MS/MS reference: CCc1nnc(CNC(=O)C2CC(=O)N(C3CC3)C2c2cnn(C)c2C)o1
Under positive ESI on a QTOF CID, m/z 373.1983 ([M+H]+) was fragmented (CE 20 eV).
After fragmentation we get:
strong (>30%): 150.0555 [C8H8NO2+] 246.1244 [C13H16N3O2+] 316.1410 [C15H18N5O3+]
medium (5-30%): 218.1290 [C12H16N3O+] 277.1297 [C13H17N4O3+]
weak (<5%): 97.0761 [C5H9N2+] 288.1456 [C14H18N5O2+] 355.1878 [C18H23N6O2+] 373.1964 [C18H25N6O3+]
Ion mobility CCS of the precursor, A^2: 187.8
